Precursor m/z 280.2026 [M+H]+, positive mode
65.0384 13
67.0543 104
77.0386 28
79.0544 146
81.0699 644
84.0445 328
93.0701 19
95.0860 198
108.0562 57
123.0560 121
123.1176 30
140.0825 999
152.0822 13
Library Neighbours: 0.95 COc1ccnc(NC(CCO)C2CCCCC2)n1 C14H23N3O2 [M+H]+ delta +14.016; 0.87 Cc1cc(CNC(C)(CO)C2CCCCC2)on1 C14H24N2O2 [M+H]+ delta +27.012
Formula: C15H25N3O2
Precursor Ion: C15H26N3O2+
Fragments: 140.0825 C6H10N3O+; 84.0445 C4H6NO+; 81.0699 C6H9+
Smiles: c1(NC(CCO)C2CCCCC2)nc(C)cc(OC)n1
Instrument: Bruker timsTOF Pro 2
Collision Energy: 40 eV
Ccs: 169.0
